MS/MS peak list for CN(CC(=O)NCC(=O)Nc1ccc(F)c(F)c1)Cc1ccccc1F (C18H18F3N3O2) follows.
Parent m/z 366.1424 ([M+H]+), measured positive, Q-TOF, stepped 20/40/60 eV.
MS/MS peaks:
short: [83.029,237.104 [C12H14FN2O2+]]
medium: [209.109 [C11H14FN2O+]]
tall: [109.045 [C7H6F+],152.088 [C9H11FN+],366.143 [C18H19F3N3O2+]]
